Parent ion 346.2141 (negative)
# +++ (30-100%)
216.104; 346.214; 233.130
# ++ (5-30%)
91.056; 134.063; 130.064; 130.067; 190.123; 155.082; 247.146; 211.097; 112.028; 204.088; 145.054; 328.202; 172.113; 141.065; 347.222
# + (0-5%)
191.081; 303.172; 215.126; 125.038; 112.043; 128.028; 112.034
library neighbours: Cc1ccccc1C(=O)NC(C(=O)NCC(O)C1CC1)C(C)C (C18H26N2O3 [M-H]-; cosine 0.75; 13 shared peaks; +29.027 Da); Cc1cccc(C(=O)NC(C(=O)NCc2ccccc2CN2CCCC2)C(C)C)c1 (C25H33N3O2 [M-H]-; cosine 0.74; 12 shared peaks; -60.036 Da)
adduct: [M-H]-
formula: C19H29N3O3
precursor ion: C19H28N3O3-
groups: amide; alcohol; tertiary amine; benzene ring; pyrrolidine
smiles: C(C)(C)C(NC(=O)c1cccc(C)c1)C(=O)NCC1(O)CCN(C)C1
name: N-[(3-hydroxy-1-methylpyrrolidin-3-yl)methyl]-3-methyl-2-[(3-methylphenyl)formamido]butanamide
instrument: Bruker timsTOF Pro 2
collision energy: 40 eV
ccs: 188.7
